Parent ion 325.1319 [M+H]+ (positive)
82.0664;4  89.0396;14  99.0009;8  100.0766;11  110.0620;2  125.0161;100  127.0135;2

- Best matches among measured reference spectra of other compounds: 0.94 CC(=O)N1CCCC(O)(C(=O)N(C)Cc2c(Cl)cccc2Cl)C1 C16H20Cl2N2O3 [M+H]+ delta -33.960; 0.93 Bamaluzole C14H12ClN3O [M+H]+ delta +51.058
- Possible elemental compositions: C17H16F4N2 (-1.0 ppm), C16H21ClN2O3 (+1.7 ppm), C10H19F2N6O2P (-8.9 ppm), C11H19ClF2N6O (-9.5 ppm); 49 CHNOPSFCl formulas within 10 ppm
- Proposed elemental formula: C16H21ClN2O3
- Elucidated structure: CC(=O)N1CCCC(O)(C(=O)N(C)Cc2ccccc2Cl)C1
- Which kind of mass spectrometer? Bruker timsTOF Pro 2
- Which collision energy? 60 eV
- CCS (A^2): 169.2
